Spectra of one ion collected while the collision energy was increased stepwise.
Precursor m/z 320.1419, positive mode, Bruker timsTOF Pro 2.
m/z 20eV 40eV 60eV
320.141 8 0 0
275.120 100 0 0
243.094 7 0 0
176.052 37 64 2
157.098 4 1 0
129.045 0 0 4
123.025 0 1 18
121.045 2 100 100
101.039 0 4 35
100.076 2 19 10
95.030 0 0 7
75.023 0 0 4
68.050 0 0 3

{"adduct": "[M+H]+", "fragments": "275.120 C15H16FN2O2+; 176.052 C10H7FNO+; 100.076 C5H10NO+", "formula": "C16H18FN3O3", "smiles": "COC1CC(C(N)=O)N(Cc2ncc(-c3cccc(F)c3)o2)C1", "name": "(2S,4S)-1-{[5-(3-fluorophenyl)-1,3-oxazol-2-yl]methyl}-4-methoxypyrrolidine-2-carboxamide"}
